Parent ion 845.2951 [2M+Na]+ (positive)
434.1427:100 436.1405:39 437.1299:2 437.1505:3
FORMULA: C20H24ClF2N3O2
INSTRUMENT: Bruker timsTOF Pro 2
COLLISION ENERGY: 60 eV
CCS: 276.7
